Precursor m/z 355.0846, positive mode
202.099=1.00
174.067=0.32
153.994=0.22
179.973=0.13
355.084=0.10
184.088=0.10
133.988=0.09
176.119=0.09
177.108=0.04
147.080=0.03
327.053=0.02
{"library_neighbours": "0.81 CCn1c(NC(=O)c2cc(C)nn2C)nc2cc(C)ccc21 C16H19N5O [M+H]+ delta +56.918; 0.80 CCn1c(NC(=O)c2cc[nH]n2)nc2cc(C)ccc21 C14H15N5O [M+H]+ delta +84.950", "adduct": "[M+H]+", "candidate_formulas": "C11H15N8O2PS (-0.9 ppm), C15H13F3N4OS (+3.1 ppm), C15H8F2N8O (-4.5 ppm); 129 CHNOPSFCl formulas within 10 ppm", "formula": "C15H13F3N4OS", "precursor_ion": "C15H14F3N4OS+", "fragments": "202.099 C11H12N3O+, 179.973 C5HF3NOS+, 176.119 C10H14N3+, 174.067 C9H8N3O+, 153.994 C4H3F3NS+", "smiles": "CCn1c(NC(=O)c2csc(C(F)(F)F)n2)nc2cc(C)ccc21", "instrument": "Bruker timsTOF Pro 2", "collision_energy": "40 eV", "ccs": "175.7"}
